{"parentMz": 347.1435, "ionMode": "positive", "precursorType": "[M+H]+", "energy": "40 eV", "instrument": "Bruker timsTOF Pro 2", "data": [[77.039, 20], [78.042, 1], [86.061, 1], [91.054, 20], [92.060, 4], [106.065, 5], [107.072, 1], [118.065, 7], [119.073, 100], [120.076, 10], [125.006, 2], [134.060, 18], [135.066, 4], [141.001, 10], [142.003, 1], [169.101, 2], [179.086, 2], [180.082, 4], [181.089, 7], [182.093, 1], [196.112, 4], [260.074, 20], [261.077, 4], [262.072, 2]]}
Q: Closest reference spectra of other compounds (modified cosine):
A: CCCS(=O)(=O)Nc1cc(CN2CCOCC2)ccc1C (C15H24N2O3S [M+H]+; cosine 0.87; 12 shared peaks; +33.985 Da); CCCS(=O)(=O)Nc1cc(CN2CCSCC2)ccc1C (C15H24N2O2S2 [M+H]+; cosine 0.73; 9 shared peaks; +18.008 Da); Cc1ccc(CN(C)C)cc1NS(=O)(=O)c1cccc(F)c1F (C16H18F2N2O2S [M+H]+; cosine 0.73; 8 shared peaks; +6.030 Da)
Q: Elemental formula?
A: C18H22N2O3S
Q: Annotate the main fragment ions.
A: 260.074 C14H14NO2S+; 119.073 C8H9N+; 91.054 C7H7+
Q: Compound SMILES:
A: Cc1ccc(CN2CCOCC2)cc1NS(=O)(=O)c1ccccc1
